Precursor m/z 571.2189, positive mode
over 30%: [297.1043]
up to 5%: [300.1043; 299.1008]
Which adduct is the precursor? [2M+Na]+. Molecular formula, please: C15H18N2OS. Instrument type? Bruker timsTOF Pro 2. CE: 20 eV. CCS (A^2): 241.2.
